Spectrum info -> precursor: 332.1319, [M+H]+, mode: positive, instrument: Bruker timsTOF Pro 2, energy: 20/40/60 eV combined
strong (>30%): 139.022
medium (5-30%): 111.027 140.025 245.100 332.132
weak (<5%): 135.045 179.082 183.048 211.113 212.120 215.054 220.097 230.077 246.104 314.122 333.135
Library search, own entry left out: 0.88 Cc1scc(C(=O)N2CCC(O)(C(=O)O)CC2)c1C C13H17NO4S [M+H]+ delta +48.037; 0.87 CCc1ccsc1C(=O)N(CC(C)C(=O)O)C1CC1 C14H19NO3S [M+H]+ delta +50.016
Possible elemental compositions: C10H23ClFN5O2S (+0.4 ppm), C8H17ClF3N9 (-0.4 ppm), C18H21NO3S (+1.2 ppm), C11H26NO6PS (+8.4 ppm), C14H23ClN3O2P (+9.0 ppm); 55 CHNOPSFCl formulas within 10 ppm
Identify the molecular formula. C18H21NO3S
Precursor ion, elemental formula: C18H22NO3S+
Assign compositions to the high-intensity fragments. 220.097 C12H14NO3+, 139.022 C7H7OS+, 111.027 C6H7S+
Unsaturation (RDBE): 9
In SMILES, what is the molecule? COc1cccc(C2CN(C(=O)c3csc(C)c3C)CCO2)c1
